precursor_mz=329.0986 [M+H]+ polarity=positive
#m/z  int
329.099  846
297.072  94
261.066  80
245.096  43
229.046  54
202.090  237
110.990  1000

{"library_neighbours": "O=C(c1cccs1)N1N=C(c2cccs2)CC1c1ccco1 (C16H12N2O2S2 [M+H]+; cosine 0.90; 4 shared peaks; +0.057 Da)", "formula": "C14H20N2O3S2", "rdbe": "6", "groups": "amide; sulfonamide; piperidine; thiophene", "smiles": "O=C(NCC1CCN(S(=O)(=O)C2CC2)CC1)c1ccsc1", "instrument": "Orbitrap ID-X", "collision_energy": "NCE 20"}
